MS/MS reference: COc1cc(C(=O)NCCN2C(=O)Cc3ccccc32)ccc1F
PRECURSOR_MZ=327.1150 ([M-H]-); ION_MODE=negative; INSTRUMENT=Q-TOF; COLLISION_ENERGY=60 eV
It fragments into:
MAJOR (over 30%): [132.0454 [C8H6NO-]]
MODERATE (5 to 30%): [116.0503 [C8H6N-] 131.0374 [C8H5NO-]]
MINOR (up to 5%): [110.0178 [C6H3FO-]]
Collision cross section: 174.9
